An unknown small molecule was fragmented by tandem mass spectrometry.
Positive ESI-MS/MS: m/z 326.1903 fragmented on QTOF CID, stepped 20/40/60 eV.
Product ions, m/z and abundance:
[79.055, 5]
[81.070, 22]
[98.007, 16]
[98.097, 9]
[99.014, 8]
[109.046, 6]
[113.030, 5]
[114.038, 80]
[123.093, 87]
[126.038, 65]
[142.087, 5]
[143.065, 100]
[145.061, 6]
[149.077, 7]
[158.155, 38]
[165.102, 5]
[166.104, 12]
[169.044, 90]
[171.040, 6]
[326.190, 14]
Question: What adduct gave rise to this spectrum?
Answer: [M+H]+
Question: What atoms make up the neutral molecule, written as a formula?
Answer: C16H27N3O2S
Question: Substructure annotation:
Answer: urea, thiazole
Question: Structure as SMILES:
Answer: CC(C)OC1CCC(NC(=O)NCC(C)c2nccs2)CC1
